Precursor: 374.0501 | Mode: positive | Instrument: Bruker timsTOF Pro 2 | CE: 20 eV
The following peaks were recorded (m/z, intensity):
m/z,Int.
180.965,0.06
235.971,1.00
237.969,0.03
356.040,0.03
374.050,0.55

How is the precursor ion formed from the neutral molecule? [M+H]+. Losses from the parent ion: H2O (water) to 356.040. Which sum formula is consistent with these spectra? C17H16BrN3O2. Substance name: 1-{[5-(3-bromophenyl)-1,3-oxazol-2-yl]methyl}-4,5,6,7-tetrahydro-1H-indazol-6-ol. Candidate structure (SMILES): c1c(Br)cccc1-c1cnc(Cn2ncc3c2CC(O)CC3)o1.
